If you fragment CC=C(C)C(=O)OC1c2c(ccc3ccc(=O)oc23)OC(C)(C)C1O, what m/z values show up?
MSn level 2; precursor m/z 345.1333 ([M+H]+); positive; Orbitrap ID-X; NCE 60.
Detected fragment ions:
ABUNDANT (over 30%): 55.054 [C4H7+]; 175.039 [C10H7O3+]
LESS ABUNDANT (5 to 30%): 59.049 [C3H7O+]; 83.049 [C5H7O+]; 91.054 [C7H7+]; 107.049 [C7H7O+]; 128.062 [C10H8+]; 131.049 [C9H7O+]; 147.044 [C9H7O2+]; 161.023 [C9H5O3+]; 191.034 [C10H7O4+]; 203.071 [C12H11O3+]
LOW ABUNDANCE (up to 5%): 119.049 [C8H7O+]; 133.029 [C8H5O2+]; 135.044 [C8H7O2+]; 159.044 [C10H7O2+]; 187.040 [C11H7O3+]; 189.018 [C10H5O4+]
